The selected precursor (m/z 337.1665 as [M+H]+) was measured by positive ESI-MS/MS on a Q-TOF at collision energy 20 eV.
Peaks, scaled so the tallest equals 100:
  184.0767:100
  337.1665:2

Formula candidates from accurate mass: C16H29FO2S2 (-0.2 ppm), C12H25F4N2O2P (+0.7 ppm), C19H20N4O2 (+1.8 ppm), C13H24F4O5 (+9.6 ppm); 44 CHNOPSFCl formulas within 10 ppm. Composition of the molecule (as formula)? C19H20N4O2. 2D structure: Cc1noc(C2CCN(C(=O)c3c[nH]cc3Cc3ccccc3)C2)n1.
